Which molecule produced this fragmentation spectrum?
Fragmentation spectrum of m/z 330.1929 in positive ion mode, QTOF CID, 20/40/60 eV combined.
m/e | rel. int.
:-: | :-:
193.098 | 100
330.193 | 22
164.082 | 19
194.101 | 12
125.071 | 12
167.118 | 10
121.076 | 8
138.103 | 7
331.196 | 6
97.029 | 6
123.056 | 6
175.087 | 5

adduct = [M+H]+
precursor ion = C17H24N5O2+
formula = C17H23N5O2
groups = amide, imidazole, pyrimidine
smiles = c1c(CC)nc(C)nc1NC(=O)C1CCOC1c1nccn1CC
